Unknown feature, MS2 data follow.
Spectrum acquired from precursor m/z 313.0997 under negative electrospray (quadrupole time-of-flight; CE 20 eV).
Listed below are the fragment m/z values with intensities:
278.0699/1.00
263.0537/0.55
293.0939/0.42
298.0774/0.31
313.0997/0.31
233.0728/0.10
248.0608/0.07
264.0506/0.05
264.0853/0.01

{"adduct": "[M-H]-", "precursor_ion": "C17H14FN2O3-", "neutral_losses": "CH3 (a methyl radical) to 298.0774; FH (hydrogen fluoride) to 293.0939", "formula": "C17H15FN2O3", "name": "N-(2-fluoro-4,5-dimethoxyphenyl)-1H-indole-2-carboxamide", "smiles": "COc1cc(F)c(NC(=O)c2cc3ccccc3[nH]2)cc1OC"}
